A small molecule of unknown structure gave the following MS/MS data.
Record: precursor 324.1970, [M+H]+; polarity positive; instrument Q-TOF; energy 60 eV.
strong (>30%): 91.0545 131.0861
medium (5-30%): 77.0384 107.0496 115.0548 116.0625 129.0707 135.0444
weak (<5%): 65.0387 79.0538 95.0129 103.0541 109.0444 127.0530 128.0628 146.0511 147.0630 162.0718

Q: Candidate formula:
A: C21H25NO2
Q: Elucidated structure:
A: CCCN(Cc1ccc(C(=O)O)cc1)C1CCc2ccccc2C1
